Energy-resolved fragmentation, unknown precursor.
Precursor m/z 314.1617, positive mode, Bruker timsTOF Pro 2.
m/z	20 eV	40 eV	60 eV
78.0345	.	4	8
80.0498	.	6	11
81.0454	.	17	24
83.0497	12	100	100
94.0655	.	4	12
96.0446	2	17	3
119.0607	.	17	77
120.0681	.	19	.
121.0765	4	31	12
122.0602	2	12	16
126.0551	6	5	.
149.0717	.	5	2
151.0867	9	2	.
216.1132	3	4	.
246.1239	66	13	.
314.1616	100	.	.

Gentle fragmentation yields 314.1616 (C16H20N5O2+) as the main ion, while stronger fragmentation makes 83.0497 (C5H7O+) the main ion.
ADDUCT	[M+H]+
FORMULA	C16H19N5O2
SMILES	c1ccnn1CC1CCOC1c1nnc(-c2c(C)ccn2C)o1
